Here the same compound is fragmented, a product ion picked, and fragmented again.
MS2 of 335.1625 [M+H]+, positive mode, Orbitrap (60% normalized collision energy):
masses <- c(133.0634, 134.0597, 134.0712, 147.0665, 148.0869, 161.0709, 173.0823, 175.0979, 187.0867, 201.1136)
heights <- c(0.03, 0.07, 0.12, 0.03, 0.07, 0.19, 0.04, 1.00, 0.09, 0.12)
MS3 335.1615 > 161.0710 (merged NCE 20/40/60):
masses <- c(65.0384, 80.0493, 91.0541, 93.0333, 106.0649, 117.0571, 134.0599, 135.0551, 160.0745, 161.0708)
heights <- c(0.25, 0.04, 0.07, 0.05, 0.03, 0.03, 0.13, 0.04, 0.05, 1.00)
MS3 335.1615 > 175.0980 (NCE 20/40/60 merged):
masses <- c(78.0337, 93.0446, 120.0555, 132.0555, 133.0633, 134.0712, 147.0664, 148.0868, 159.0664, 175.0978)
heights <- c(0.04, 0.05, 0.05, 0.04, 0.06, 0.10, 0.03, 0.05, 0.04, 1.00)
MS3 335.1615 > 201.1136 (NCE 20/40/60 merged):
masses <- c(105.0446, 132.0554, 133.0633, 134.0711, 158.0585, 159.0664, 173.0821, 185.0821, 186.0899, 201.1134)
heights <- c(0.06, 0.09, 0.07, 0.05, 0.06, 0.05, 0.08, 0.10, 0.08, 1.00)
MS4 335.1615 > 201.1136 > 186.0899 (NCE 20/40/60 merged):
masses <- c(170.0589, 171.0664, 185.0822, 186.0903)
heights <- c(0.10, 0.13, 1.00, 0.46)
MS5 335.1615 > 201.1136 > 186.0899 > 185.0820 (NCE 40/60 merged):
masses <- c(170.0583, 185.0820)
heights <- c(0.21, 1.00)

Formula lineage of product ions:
C18H19N6O+ -(C9H10N4)-> C9H9N2O+
C18H19N6O+ -(C9H8N2O)-> C9H11N4+
C18H19N6O+ -(C7H6N2O)-> C11H13N4+ -(CH3)-> C10H10N4+ -(H)-> C10H9N4+
{"formula": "C18H18N6O", "smiles": "Cn1c(N2CCN(c3nc4ccccc4o3)CC2)nc2cccnc21", "name": "2-(4-{3-methyl-3H-imidazo[4,5-b]pyridin-2-yl}piperazin-1-yl)-1,3-benzoxazole"}
